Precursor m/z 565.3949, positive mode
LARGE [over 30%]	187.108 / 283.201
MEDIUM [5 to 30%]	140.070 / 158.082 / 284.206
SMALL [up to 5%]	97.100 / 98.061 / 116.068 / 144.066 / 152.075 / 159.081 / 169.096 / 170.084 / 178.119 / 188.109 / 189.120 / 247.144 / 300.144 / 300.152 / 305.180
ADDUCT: [2M+H]+
NEUTRAL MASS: 282.1943
FORMULA: C15H26N2O3
PRECURSOR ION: C30H53N4O6+
RDBE: 4
GROUPS: amide; lactam
SMILES: CC1CCCCC1OCCNC(=O)C1CCC(=O)NC1
NAME: N-{2-[(2-methylcyclohexyl)oxy]ethyl}-6-oxopiperidine-3-carboxamide
INSTRUMENT: Bruker timsTOF Pro 2
COLLISION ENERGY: stepped 20/40/60 eV
CCS: 247.9
